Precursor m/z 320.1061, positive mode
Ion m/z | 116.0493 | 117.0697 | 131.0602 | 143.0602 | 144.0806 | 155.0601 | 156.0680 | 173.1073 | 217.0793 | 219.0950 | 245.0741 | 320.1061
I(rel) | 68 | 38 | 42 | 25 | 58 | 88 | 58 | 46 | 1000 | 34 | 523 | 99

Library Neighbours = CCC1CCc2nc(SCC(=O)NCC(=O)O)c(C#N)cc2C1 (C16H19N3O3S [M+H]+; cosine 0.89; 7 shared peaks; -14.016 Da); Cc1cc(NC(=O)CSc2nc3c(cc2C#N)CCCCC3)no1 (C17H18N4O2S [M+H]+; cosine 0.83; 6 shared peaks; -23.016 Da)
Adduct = [M+H]+
Formula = C15H17N3O3S
Fragments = 245.0741 C13H13N2OS+, 217.0793 C12H13N2S+, 173.1073 C11H13N2+, 155.0601 C10H7N2+, 144.0806 C10H10N+
Groups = carboxylic acid, amide, nitrile, thioether, pyridine
Smiles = N(CC(=O)O)C(=O)CSc1nc2c(cc1C#N)CCCCC2
Instrument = Orbitrap ID-X, MSn scans merged into one pseudo-MS2
Collision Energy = NCE 20/30/40/60 merged
